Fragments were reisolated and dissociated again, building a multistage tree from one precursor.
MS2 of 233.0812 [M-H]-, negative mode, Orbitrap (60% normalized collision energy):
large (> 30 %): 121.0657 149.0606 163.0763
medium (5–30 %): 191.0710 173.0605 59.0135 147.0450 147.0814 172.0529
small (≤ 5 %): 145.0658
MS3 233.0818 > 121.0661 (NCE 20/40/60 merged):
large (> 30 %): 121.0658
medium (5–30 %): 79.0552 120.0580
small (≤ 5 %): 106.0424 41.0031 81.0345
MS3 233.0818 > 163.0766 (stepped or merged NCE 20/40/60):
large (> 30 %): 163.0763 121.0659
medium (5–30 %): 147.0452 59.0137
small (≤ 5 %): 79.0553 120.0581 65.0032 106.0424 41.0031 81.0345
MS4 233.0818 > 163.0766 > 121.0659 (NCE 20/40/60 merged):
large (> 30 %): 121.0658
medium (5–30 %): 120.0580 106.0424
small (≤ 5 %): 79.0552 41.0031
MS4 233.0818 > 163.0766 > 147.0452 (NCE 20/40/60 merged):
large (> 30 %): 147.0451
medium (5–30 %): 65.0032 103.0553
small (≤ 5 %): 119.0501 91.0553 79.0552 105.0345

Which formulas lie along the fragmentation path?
C13H13O4- -(C5H4O3)-> C8H9O-
C13H13O4- -(C3H2O2)-> C10H11O2- -(C2H2O)-> C8H9O-
C13H13O4- -(C3H2O2)-> C10H11O2- -(CH4)-> C9H7O2-
Formula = C13H14O4
Name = GTRI-02
Smiles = CC(=O)c1c(O)cc2c(c1C)C(=O)CC(O)C2
